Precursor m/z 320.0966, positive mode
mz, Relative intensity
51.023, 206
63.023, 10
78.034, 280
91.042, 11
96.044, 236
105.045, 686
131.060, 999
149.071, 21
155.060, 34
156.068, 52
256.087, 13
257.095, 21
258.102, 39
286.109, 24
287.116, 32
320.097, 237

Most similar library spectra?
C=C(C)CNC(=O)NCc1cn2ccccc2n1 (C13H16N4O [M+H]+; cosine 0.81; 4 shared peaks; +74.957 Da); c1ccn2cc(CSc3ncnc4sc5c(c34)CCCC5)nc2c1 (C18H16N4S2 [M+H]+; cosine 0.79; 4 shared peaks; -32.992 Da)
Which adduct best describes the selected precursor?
[M+H]+
What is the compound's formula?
C17H13N5S
Does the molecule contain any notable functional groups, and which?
thioether; pyridine; imidazole
Can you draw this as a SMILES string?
c1cncc(-c2ccc(SCc3cn4ccccc4n3)nn2)c1
Identity:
3-[({imidazo[1,2-a]pyridin-2-yl}methyl)sulfanyl]-6-(pyridin-3-yl)pyridazine
MS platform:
Orbitrap ID-X, MSn scans merged into one pseudo-MS2
Energy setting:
merged NCE 20/30/40/60
